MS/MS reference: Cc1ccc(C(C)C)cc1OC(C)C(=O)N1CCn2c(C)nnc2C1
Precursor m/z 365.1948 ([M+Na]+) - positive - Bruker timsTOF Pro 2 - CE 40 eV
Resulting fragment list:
137.079 (5), 159.065 (100, C6H8N4Na+), 160.061 (10), 187.063 (19), 216.100 (11, C11H15NNaO2+), 265.141 (3, C14H18N4Na+)
Collision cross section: 182.7
